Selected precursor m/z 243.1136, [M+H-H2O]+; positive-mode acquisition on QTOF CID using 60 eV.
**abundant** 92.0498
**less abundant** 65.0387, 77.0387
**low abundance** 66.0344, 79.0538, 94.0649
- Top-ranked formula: C14H16N2O3
- Translate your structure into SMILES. Cc1ccnc(C(=O)NC2CC2C2CC2C(=O)O)c1
